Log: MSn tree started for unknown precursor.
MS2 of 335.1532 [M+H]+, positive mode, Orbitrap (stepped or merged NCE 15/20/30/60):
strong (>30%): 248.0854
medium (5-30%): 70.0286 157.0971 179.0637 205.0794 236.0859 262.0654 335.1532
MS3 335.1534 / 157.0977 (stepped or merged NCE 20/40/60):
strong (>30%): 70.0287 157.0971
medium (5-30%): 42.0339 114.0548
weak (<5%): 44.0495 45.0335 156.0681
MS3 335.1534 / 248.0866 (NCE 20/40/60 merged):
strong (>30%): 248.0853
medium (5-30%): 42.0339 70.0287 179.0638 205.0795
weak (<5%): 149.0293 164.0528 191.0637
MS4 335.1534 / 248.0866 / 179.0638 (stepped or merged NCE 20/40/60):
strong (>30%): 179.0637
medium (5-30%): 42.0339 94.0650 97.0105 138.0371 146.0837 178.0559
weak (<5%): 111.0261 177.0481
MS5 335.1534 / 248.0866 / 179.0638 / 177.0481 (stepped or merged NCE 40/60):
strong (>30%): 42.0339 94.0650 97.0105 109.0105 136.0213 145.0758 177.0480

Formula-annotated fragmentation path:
C16H23N4O2S+, minus C9H10N2S gives C7H13N2O2+
From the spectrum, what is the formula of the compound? C16H22N4O2S
Identify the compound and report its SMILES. C1COCCN1C(=O)NCCn1nc(C)c(-c2ccsc2)c1C
